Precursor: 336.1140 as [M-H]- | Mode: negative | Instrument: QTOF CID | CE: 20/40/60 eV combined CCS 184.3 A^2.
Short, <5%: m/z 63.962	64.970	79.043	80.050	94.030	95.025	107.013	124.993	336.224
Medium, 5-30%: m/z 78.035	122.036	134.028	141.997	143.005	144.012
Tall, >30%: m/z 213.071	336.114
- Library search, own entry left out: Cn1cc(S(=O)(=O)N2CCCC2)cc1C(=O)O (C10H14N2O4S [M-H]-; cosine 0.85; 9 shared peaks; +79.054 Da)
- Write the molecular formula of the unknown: C14H19N5O3S
- Candidate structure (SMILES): Cn1cc(NC(=O)c2cc(S(=O)(=O)N3CCCC3)cn2C)cn1
